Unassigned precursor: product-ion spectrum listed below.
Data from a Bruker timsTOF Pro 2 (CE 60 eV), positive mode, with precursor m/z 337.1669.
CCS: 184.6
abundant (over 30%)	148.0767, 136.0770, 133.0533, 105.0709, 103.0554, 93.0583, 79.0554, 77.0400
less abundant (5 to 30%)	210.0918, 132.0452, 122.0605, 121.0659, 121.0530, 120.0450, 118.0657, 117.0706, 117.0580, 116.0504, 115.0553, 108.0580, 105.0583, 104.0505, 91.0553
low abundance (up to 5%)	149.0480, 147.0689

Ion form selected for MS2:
[M+H]+
Exact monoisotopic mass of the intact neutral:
336.1586
The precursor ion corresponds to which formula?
C19H21N4O2+
Identify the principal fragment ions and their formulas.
133.0533 C6H5N4+, 105.0709 C8H9+, 77.0400 C6H5+
What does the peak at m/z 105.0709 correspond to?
C8H9+
Loss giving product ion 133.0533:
C13H16O2
What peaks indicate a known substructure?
91.0553 = benzyl/tropylium, 77.0400 = phenyl
Give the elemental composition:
C19H20N4O2
Sum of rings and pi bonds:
12
Which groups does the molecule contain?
amide, methoxy, benzene ring
What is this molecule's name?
N-(4-methoxyphenyl)-N-(2-phenylethyl)-2-(1H-1,2,4-triazol-1-yl)acetamide
Which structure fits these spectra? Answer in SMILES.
O(C)c1ccc(N(CCc2ccccc2)C(=O)Cn2cncn2)cc1
